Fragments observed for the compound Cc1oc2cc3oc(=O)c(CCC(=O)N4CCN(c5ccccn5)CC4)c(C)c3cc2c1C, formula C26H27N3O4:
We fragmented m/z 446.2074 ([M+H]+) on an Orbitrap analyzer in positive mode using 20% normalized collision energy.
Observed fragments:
# +++, > 30 %
283.0966 [C17H15O4+] / 446.2065 [C26H28N3O4+]
# ++, 5–30 %
242.0481 / 243.0511
# +, ≤ 5 %
127.0743 / 241.0858 [C15H13O3+]
